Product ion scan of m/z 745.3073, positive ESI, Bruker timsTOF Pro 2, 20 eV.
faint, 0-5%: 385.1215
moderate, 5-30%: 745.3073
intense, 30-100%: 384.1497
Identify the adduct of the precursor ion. [2M+Na]+
Empirical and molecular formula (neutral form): C19H21F2N3O2
